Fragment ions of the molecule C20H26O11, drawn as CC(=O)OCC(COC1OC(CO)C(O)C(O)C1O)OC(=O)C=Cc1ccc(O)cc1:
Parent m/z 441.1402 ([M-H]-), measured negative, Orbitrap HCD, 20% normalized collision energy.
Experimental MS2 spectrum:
Major (> 30 %): 145.0286 [C9H5O2-] 163.0392 [C9H7O3-] 381.1181 [C18H21O9-] 441.1395 [C20H25O11-] | Moderate (5–30 %): 59.0132 [C2H3O2-] 399.1289 [C18H23O10-] | Minor (≤ 5 %): 119.0496 [C8H7O-]
